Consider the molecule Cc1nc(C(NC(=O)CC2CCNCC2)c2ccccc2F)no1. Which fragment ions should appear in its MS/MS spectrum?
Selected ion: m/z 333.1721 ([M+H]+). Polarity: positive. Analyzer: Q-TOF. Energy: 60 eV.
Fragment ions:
mz,intensity
82.0656,100
150.0357,32
120.0376,28
149.0514,14
80.0499,11
83.0496,9
122.0408,7
126.0918,5
CCS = 181.6
